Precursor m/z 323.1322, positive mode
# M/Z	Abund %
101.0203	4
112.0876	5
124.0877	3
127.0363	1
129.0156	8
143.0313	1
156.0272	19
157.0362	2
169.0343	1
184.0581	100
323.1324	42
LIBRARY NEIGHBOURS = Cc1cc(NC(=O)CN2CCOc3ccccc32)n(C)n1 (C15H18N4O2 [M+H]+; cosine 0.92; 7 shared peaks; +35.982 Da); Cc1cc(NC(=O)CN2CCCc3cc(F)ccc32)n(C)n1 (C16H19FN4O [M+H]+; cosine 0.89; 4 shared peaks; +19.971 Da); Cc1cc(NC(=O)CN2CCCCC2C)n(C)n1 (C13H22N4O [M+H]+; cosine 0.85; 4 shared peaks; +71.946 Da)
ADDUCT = [M+H]+
FORMULA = C15H16F2N4O2
FRAGMENTS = 184.0581 C9H8F2NO+; 156.0272 C7H4F2NO+; 129.0156 C6H3F2O+; 112.0876 C5H10N3+; 101.0203 C5H3F2+
SMILES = Cc1cc(NC(=O)CN2CCOc3cc(F)c(F)cc32)n(C)n1
INSTRUMENT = Bruker timsTOF Pro 2
COLLISION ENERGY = stepped 20/40/60 eV
CCS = 173.5
